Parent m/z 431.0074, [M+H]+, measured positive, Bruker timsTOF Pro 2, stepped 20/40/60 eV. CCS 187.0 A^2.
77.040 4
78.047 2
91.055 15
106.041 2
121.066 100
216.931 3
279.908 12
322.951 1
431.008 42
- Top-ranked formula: C16H16BrFN2O4S
- Fragment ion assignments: 279.908 C7H4BrFNO3S+
- Functional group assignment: amide; methoxy; sulfonamide; benzene ring; aryl fluoride; aryl bromide
- Assigned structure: COc1cccc(CN(C)C(=O)c2cc(F)cc(S(N)(=O)=O)c2Br)c1
